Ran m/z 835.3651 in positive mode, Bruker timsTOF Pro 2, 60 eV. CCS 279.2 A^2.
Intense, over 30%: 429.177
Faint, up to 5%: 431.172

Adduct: [2M+Na]+
Neutral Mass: 406.1868
Formula: C22H25F3N2O2
